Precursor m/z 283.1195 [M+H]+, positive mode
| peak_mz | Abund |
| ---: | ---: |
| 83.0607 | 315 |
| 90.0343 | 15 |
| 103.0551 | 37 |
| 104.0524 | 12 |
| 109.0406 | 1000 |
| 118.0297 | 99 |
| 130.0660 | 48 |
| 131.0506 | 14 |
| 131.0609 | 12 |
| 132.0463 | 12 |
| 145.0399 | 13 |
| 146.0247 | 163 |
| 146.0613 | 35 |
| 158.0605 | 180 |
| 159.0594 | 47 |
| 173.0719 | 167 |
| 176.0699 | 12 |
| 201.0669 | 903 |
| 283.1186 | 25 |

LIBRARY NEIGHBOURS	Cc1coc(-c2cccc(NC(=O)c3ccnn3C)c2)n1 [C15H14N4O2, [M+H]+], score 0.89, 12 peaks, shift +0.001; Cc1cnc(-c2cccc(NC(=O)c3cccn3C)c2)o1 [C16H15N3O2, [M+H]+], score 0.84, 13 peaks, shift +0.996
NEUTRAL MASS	282.1117
CANDIDATE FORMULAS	C7H16ClFN8O (+0.9 ppm), C15H14N4O2 (+1.9 ppm), C10H14F4N4O (+6.6 ppm); 25 CHNOPSFCl formulas within 10 ppm
FORMULA	C15H14N4O2
GROUPS	amide, benzene ring, pyrazole
SMILES	Cc1cnc(-c2cccc(NC(=O)c3ccnn3C)c2)o1
INSTRUMENT	Bruker timsTOF Pro 2
COLLISION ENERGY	40 eV
CCS	172.1
